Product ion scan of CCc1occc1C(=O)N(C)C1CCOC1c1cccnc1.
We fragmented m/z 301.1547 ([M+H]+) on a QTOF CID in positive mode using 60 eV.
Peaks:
m/z 79.0416 44 = C5H5N+ / 80.0492 79 = C5H6N+ / 103.0544 40 = C8H7+ / 108.0207 30 = C6H4O2+ / 123.0444 100 = C7H7O2+ / 130.0653 47 = C9H8N+ / 131.0492 58 = C9H7O+ / 148.0758 70 = C9H10NO+
CCS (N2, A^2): 173.0
